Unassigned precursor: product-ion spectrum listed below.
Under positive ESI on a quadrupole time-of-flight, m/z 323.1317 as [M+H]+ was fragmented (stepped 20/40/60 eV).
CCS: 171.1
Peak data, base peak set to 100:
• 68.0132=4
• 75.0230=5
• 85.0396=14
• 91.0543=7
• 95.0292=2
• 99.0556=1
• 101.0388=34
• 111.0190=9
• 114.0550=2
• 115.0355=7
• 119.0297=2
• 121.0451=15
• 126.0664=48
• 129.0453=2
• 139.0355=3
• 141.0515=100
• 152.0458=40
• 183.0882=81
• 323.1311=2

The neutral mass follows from [M+H]+ as 323.1317 - 1.0073 = 322.1244 Da.
Note: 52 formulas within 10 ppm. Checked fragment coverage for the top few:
C15H16F2N4O2 +0.9 ppm, 100%
C8H16F2N10S -1.2 ppm, 96%
C10H14N10O3 -1.9 ppm, 99%
C12H17F3N4O3 -2.6 ppm, 91%
C8H13F3N10O +5.7 ppm, 100%
The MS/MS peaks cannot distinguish C15H16F2N4O2 from C8H13F3N10O. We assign C15H16F2N4O2 (+0.9 ppm error, RDBE 9).
Interpretation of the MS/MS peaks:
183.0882 C7H11N4O2+, loss of C8H6F2
152.0458 C6H6N3O2+, loss of C9H11F2N
141.0515 C8H7F2+, loss of C7H10N4O2
126.0664 C5H8N3O+, loss of C10H9F2NO
121.0451 C8H6F+, loss of C7H11FN4O2
115.0355 C6H5F2+, loss of C9H12N4O2
101.0388 C8H5+, loss of C7H12F2N4O2
91.0543 C7H7+, loss of C8H10F2N4O2; benzyl/tropylium
75.0230 C6H3+, loss of C9H14F2N4O2
Structure: COc1cc(NC(=O)N(C)C(C)c2ccc(F)c(F)c2)ncn1 (C15H16F2N4O2).
